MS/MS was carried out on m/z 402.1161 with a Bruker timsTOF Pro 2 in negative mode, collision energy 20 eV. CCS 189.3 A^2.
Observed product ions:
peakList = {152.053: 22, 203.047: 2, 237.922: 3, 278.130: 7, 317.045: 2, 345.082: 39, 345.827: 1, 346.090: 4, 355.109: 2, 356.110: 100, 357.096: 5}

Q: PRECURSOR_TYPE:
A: [M+HCOO]-
Q: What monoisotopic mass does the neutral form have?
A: 357.1181
Q: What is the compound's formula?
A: C15H23N3O3S2
Q: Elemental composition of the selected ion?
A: C16H24N3O5S2-
Q: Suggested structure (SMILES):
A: c1ccc(C2CCCN2C(=O)NCC2CCCN2S(C)(=O)=O)s1
